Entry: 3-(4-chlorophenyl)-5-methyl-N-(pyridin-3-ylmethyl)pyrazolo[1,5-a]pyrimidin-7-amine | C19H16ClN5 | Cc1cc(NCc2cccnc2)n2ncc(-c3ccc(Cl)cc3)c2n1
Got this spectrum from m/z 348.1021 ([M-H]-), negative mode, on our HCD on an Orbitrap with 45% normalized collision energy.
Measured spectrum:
# over 30%
242.048,256.051 [C13H9ClN4-],348.101 [C19H15ClN5-]
# 5 to 30%
157.077
